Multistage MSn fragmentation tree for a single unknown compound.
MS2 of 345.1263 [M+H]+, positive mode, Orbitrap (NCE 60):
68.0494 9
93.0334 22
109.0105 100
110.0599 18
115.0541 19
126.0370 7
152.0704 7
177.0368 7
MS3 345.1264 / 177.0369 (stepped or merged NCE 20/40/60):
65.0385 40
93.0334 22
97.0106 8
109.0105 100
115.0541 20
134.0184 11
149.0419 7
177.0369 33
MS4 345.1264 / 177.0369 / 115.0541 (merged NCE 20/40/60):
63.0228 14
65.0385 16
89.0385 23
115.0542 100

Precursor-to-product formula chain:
C18H21N2O3S+, minus C8H12N2O2 gives C10H9OS+, minus CH2OS gives C9H7+
Formula	C18H20N2O3S
Smiles	Cc1noc(C)c1CCC(=O)NCC(c1ccsc1)c1ccco1
